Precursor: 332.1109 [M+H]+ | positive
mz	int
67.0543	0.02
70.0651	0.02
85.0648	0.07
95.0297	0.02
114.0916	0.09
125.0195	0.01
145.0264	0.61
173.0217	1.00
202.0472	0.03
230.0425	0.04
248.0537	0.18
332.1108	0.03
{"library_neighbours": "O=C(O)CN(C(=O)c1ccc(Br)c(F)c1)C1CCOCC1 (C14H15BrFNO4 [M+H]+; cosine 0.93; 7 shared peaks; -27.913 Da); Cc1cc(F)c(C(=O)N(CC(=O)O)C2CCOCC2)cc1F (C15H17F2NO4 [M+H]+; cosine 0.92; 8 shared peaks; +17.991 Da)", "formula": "C15H16F3NO4", "precursor_ion": "C15H17F3NO4+", "smiles": "C1COCCC1N(CC(=O)O)C(=O)c1cccc(C(F)(F)F)c1", "instrument": "Bruker timsTOF Pro 2", "collision_energy": "stepped 20/40/60 eV", "ccs": "170.1"}
